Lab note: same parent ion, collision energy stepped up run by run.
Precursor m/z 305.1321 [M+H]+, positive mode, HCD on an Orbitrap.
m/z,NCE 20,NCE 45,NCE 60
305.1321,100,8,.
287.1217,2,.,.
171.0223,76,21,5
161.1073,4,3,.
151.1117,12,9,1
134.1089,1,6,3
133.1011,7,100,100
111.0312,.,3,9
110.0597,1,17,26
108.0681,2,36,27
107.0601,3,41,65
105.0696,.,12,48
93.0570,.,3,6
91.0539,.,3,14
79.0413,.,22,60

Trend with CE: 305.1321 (C16H21N2O2S+) dominant early, 133.1011 (C10H13+) dominant late.
fragments: 171.0223 C6H7N2O2S+; 133.1011 C10H13+; 108.0681 C6H8N2+; 107.0601 C6H7N2+; 79.0413 C5H5N+
formula: C16H20N2O2S
smiles: Cc1cc(C)c(C)c(S(=O)(=O)NCc2ccccn2)c1C
